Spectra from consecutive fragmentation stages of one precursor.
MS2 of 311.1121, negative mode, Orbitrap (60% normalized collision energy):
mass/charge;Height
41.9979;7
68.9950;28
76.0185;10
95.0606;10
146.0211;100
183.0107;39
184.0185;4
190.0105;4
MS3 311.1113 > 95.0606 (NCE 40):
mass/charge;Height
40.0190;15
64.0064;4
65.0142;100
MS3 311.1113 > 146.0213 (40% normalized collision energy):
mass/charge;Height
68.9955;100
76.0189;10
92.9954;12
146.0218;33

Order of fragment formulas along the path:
C14H14F3N4O- -(C9H7F3N2O)-> C5H7N2-
C14H14F3N4O- -(C8H11N3O)-> C6H3F3N-
Anyone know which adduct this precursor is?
[M-H]-
Which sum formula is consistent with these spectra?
C14H15F3N4O
Please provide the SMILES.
Cc1c(C(=O)NC(C)c2ccc(C(F)(F)F)nc2)cnn1C
